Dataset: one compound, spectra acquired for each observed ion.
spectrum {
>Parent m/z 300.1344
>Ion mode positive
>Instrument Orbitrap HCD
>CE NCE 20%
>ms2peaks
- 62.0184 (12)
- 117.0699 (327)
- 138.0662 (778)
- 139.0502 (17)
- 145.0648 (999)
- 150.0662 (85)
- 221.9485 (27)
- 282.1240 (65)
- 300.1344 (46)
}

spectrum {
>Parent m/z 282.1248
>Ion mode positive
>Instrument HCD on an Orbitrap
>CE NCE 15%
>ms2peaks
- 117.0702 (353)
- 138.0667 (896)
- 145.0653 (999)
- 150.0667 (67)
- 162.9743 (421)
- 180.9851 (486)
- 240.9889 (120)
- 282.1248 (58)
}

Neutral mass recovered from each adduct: 299.1271 from 300.1344 as [M+H]+, 299.1281 from 282.1248 as [M+H-H2O]+.
FORMULA: C16H17N3O3
FRAGMENTS: from the [M+H]+ precursor, 282.1240 C16H16N3O2+; 150.0662 C7H8N3O+; 145.0648 C10H9O+; 138.0662 C6H8N3O+; 117.0699 C9H9+
SMILES: c1(C)cc(C(=O)NCC(Cc2ccccc2)C(=O)O)ncn1
